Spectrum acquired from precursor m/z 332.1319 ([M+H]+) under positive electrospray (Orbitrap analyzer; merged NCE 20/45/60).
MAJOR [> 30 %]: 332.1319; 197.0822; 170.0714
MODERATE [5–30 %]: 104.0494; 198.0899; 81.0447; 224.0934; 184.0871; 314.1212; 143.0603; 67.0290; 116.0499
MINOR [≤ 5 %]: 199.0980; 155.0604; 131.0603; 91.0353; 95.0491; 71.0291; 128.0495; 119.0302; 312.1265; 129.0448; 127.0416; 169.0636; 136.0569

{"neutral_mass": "331.1245", "precursor_ion": "C16H16F2N5O+", "fragments": "224.0934 C12H10N5+, 198.0899 C11H10N4+, 197.0822 C11H9N4+", "formula": "C16H15F2N5O", "rdbe": "11", "groups": "amide, benzene ring, pyrazole", "smiles": "Cn1nc(-c2ccccc2)c2c(NC(=O)C3CC3C(F)F)[nH]nc21"}
